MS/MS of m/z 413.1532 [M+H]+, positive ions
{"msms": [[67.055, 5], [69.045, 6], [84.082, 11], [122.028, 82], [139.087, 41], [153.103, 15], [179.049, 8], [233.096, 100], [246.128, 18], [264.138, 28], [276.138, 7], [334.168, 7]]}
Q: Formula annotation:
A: C14H28N4O6S2
Q: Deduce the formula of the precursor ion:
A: C14H29N4O6S2+
Q: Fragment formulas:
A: 233.096 C9H17N2O3S+, 139.087 C7H11N2O+, 122.028 C3H8NO2S+
Q: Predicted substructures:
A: amide, sulfonamide, pyrrolidine
Q: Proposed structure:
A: CCS(=O)(=O)NCC(=O)N1CCCC1CN(C)C(=O)CN(C)S(C)(=O)=O
Q: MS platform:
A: Bruker timsTOF Pro 2
Q: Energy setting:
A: 40 eV
Q: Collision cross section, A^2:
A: 184.4
